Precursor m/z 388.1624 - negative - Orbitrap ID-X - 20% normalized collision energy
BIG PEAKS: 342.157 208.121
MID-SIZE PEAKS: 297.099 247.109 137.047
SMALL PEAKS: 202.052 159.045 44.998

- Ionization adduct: [M+HCOO]-
- MolecularFormula: C17H21N5O3
- Does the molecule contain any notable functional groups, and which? amide; phenol; benzene ring
- SMILES: Cc1nnc2n1CC(C(=O)N(C)C)N(C(=O)Cc1cccc(O)c1)C2
